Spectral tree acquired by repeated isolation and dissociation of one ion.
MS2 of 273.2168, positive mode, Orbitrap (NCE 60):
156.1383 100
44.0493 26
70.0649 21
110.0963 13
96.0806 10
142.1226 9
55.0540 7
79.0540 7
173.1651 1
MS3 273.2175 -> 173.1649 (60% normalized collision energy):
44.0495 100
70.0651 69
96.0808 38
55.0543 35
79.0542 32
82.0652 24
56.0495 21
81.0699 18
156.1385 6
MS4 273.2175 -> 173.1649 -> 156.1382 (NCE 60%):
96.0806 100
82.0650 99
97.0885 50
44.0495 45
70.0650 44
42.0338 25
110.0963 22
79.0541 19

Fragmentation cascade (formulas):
C14H29N2O3+ -(C5H8O2)-> C9H21N2O+ -(H3N)-> C9H18NO+
1. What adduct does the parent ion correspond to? [M+H]+
2. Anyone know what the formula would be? C14H28N2O3
3. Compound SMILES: O(C(=O)N(C)C(CN)CC1CCCOC1)C(C)(C)C
